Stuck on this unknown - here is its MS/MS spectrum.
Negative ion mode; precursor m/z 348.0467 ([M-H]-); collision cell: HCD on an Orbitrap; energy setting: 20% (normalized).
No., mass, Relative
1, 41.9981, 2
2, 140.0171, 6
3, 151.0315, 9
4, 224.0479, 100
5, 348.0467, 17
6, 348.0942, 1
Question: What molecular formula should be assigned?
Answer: C17H16ClNO3S
Question: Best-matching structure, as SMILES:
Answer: O=C(O)C1CN(C(=O)Cc2ccsc2)CC1c1ccc(Cl)cc1
Question: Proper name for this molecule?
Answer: (3S,4R)-4-(4-chlorophenyl)-1-[2-(thiophen-3-yl)acetyl]pyrrolidine-3-carboxylic acid
